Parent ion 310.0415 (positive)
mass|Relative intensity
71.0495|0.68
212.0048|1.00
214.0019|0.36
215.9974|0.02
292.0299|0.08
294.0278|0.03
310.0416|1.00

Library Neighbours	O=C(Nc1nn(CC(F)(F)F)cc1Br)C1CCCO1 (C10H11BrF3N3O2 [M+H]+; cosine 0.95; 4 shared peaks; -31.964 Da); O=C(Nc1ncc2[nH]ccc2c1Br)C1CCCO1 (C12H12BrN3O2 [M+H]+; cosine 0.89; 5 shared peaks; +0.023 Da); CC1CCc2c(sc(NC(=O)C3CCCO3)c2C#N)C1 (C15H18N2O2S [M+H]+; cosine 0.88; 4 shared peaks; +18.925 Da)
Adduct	[M+H]+
Neutral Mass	309.0339
Formula	C13H12ClN3O2S
Fragments	292.0299 C13H11ClN3OS+; 212.0048 C8H7ClN3S+; 71.0495 C4H7O+
Neutral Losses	H2O (water) to 292.0299
Smiles	O=C(Nc1nsc(-c2ccccc2Cl)n1)C1CCCO1
Name	(2R)-N-[5-(2-chlorophenyl)-1,2,4-thiadiazol-3-yl]oxolane-2-carboxamide
Instrument	Bruker timsTOF Pro 2
Collision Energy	20 eV
Ccs	165.1
